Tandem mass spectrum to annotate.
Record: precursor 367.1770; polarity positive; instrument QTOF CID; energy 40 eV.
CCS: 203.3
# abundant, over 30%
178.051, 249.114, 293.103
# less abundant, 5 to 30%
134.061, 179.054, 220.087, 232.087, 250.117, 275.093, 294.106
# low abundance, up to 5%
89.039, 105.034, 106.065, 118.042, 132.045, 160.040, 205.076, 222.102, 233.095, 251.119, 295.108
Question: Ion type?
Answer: [M+H]+
Question: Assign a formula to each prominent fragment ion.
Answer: 293.103 C16H13N4O2+, 275.093 C16H11N4O+, 249.114 C15H13N4+, 232.087 C15H10N3+, 220.087 C14H10N3+, 178.051 C9H8NO3+, 134.061 C8H8NO+, 89.039 C7H5+
Question: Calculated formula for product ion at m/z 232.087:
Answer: C15H10N3+
Question: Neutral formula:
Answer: C20H22N4O3
Question: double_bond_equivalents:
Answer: 12
Question: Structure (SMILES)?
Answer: CC(C)(C)OC(=O)NCc1ccc(C(=O)Nc2cccc3cn[nH]c23)cc1
